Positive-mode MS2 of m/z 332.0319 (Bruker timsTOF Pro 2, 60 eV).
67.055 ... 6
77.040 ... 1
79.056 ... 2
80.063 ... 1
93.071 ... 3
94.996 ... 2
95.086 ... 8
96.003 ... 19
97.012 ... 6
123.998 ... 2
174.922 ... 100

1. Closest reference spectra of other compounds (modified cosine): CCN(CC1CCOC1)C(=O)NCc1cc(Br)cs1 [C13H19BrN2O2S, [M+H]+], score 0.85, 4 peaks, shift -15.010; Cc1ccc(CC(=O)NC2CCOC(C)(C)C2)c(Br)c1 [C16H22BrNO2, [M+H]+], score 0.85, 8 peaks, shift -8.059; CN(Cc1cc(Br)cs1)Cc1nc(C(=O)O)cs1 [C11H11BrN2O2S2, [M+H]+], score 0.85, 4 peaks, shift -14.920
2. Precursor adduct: [M+H]+
3. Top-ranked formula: C13H18BrNO2S
4. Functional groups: amide, alcohol, thiophene, aryl bromide
5. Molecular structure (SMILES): O=C(Cc1cscc1Br)NC1CCC(CO)CC1
6. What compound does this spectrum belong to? 2-(4-bromothiophen-3-yl)-N-[(1r,4r)-4-(hydroxymethyl)cyclohexyl]acetamide
